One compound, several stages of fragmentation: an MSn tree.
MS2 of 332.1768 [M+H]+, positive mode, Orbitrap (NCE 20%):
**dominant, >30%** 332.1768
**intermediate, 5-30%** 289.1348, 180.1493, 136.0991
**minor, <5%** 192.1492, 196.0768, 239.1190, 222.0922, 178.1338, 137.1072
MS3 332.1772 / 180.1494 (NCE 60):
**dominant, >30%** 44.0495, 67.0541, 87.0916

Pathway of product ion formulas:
C18H23FN3O2+, minus C8H5FO2 gives C10H18N3+
- Molecular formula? C18H22FN3O2
- 2D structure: N#CC1CCC(N2CCN(C(=O)COc3ccc(F)cc3)CC2)C1
